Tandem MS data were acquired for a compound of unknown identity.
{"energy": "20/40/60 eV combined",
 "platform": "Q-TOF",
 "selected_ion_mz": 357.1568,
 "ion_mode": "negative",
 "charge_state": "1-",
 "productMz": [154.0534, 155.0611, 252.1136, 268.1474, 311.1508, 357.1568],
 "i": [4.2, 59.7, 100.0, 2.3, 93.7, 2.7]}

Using [M+HCOO]-, the arithmetic 357.1568 - 44.9982 gives 312.1586 Da for M.
Of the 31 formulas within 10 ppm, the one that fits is C17H20N4O2 (-0.1 ppm, RDBE 10).
Identify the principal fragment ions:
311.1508 C17H19N4O2-, loss of formic acid from the adduct (CH2O2)
252.1136 C15H14N3O-, loss of C3H7NO3
155.0611 C10H7N2-, loss of C8H14N2O4
154.0534 C10H6N2-, loss of C8H15N2O4
Which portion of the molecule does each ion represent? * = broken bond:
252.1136 *C1(O)CCCN(Cc2cn3ccccc3c2C#N)C1
155.0611 *Cc1cn2ccccc2c1C#N
154.0534 *Cc1cn2ccccc2c1C#N
The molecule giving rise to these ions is N#Cc1c(CN2CCCC(O)(CC(N)=O)C2)cn2ccccc12 (C17H20N4O2).
